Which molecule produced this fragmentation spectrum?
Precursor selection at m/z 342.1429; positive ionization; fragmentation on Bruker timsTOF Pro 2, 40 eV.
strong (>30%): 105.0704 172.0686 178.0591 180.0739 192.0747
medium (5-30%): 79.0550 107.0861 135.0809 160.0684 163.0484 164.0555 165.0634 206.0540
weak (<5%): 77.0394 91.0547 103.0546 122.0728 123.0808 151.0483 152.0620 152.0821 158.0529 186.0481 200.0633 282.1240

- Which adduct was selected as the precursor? [M+H]+
- Composition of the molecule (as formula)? C16H18F3N3O2
- SMILES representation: Cc1cc(C)cc(OCC(=O)Nc2c(C(F)(F)F)c(C)nn2C)c1
